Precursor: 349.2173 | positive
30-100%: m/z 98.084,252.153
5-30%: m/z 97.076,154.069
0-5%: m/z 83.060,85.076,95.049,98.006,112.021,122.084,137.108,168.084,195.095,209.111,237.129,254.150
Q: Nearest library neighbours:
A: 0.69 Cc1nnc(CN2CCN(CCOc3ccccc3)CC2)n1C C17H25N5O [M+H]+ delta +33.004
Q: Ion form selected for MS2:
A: [M+H]+
Q: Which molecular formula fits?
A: C17H28N6S
Q: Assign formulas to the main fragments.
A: 252.153 C13H22N3S+, 168.084 C9H14NS+, 154.069 C8H12NS+, 98.084 C5H10N2+, 97.076 C5H9N2+
Q: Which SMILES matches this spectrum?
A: CCn1ncnc1CN1CCN(Cc2csc(C(C)(C)C)n2)CC1
Q: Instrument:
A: Bruker timsTOF Pro 2
Q: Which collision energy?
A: 40 eV
Q: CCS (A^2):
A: 184.0
